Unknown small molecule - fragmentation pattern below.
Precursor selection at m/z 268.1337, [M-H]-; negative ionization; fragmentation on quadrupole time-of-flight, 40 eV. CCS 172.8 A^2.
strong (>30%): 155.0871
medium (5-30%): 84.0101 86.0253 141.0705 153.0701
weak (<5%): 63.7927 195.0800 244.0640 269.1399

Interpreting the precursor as [M-H]- gives M = 268.1337 + 1.0073, i.e. 269.1410 Da.
Against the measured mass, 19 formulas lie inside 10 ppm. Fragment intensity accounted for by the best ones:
C7H17F2N7O2 -0.8 ppm, 97%
C17H19NO2 -2.2 ppm, 97%
C8H21FN5O2P -2.7 ppm, 95%
Result: C17H19NO2 (-2.2 ppm, RDBE 9). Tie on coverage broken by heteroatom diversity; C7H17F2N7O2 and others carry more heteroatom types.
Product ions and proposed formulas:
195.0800 C14H11O-, loss of C3H7NO
155.0871 C12H11-, loss of C5H7NO2
153.0701 C12H9-, loss of C5H9NO2
141.0705 C11H9-, loss of C6H9NO2
86.0253 C3H4NO2-, loss of C14H14
84.0101 C3H2NO2-, loss of C14H16
Bond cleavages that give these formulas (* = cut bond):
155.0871 *C(C)c1ccc2ccccc2c1
153.0701 *C(C)c1ccc2ccccc2c1
141.0705 *C(*)c1ccc2ccccc2c1
Best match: CC(c1ccc2ccccc2c1)N(CC(=O)O)C1CC1 [C17H19NO2]
